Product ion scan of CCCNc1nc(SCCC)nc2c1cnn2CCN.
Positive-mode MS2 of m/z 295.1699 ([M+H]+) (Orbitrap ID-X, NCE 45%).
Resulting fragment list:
HIGH (over 30%): 210.081 [C8H12N5S+], 236.097 [C10H14N5S+], 252.128 [C11H18N5S+]
MID (5 to 30%): 44.050 [C2H6N+], 135.066, 151.007, 168.034, 177.023 [C7H5N4S+], 194.049 [C7H8N5S+], 253.123 [C10H17N6S+], 278.144 [C13H20N5S+], 295.170 [C13H23N6S+]
